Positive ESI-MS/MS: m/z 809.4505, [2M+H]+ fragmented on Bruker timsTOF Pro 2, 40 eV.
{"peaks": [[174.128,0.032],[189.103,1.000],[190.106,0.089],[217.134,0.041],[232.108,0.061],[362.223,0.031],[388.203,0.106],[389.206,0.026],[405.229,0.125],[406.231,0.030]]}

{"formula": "C24H28N4O2", "rdbe": "13", "name": "5-tert-butyl-N-{1-[3-(2-oxoimidazolidin-1-yl)phenyl]ethyl}-1H-indole-2-carboxamide", "smiles": "c1ccc(C(C)NC(=O)c2cc3cc(C(C)(C)C)ccc3[nH]2)cc1N1CCNC1=O"}
